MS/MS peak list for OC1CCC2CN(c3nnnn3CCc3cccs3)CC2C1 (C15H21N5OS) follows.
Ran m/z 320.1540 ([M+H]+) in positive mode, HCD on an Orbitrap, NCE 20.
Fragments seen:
BIG PEAKS (> 30 %): 320.1541 [C15H22N5OS+],302.1437 [C15H20N5S+],111.0262 [C6H7S+]
MID-SIZE PEAKS (5–30 %): 167.1180,149.1073
SMALL PEAKS (≤ 5 %): 292.1481,277.1374,192.1242 [C9H14N5+],140.1069 [C8H14NO+],124.1120 [C8H14N+]
